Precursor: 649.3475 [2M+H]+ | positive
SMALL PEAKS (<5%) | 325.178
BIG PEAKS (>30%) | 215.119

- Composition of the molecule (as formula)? C17H20N6O
- What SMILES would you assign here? CC(c1nnnn1C1CC1)N1CCOC(c2cccc(C#N)c2)C1
- Instrument: Bruker timsTOF Pro 2
- Which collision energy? 40 eV
- Collision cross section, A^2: 237.9
